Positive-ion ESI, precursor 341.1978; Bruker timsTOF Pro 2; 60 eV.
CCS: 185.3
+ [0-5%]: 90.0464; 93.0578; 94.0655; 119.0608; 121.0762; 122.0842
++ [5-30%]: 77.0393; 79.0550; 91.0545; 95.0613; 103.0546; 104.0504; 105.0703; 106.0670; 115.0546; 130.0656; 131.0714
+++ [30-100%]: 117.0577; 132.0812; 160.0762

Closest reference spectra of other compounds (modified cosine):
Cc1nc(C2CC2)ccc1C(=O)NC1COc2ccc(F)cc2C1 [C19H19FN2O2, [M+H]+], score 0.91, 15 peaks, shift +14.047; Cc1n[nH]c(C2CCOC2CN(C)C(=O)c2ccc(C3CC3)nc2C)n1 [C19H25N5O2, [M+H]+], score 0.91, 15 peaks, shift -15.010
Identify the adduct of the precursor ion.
[M+H]+
Formula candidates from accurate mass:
C12H24N10S (-0.3 ppm), C19H24N4O2 (+1.8 ppm), C15H32O6S (-4.2 ppm), C12H29N4O5P (+8.7 ppm); 37 CHNOPSFCl formulas within 10 ppm
What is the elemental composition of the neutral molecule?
C19H24N4O2
Determine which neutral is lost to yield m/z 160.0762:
C9H15N3O
Enter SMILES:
Cc1nc(C2CC2)ccc1C(=O)NCC1CCOC1c1cnn(C)c1
